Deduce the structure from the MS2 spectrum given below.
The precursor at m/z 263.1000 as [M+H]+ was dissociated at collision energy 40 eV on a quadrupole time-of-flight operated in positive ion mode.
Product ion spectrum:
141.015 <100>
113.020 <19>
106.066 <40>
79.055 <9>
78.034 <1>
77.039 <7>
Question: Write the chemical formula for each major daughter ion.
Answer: 141.015 C7H3F2O+; 113.020 C6H3F2+; 106.066 C7H8N+
Question: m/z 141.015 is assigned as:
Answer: C7H3F2O+
Question: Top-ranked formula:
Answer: C14H12F2N2O
Question: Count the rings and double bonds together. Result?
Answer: 9
Question: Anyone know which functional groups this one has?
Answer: amide, benzene ring, pyridine, aryl fluoride
Question: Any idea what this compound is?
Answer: 2,4-difluoro-N-[(3-methylpyridin-2-yl)methyl]benzamide
Question: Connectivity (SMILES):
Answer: Cc1cccnc1CNC(=O)c1ccc(F)cc1F
